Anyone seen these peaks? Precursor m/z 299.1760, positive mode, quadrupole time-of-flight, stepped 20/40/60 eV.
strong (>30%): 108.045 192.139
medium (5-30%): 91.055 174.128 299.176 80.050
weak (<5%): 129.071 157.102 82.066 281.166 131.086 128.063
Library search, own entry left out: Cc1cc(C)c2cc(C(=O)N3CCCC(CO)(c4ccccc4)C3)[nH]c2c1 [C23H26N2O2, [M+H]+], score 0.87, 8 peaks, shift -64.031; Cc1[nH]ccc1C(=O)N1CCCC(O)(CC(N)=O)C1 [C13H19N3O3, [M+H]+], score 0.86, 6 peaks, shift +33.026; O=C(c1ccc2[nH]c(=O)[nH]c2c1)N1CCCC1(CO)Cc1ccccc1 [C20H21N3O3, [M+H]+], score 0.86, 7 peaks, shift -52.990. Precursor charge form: [M+H]+. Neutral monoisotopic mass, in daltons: 298.1681. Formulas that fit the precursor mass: C18H22N2O2 (+2.0 ppm), C10H27ClN6S (-6.4 ppm), C11H19FN8O (+7.2 ppm), C14H28ClFO3 (-8.0 ppm); 24 CHNOPSFCl formulas within 10 ppm. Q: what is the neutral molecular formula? C18H22N2O2. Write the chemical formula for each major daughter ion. 192.139 C12H18NO+, 108.045 C6H6NO+, 91.055 C7H7+. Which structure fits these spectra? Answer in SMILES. Cc1[nH]ccc1C(=O)N1CCCC1(CO)Cc1ccccc1.
